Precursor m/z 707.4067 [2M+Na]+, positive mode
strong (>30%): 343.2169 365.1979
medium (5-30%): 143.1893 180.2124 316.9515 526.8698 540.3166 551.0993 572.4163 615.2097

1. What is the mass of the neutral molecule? 342.2089
2. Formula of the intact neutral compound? C16H30N4O2S
3. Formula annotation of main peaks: 365.1979 C16H30N4NaO2S+
4. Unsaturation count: 4
5. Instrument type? Bruker timsTOF Pro 2
6. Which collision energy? 60 eV
7. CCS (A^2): 267.2
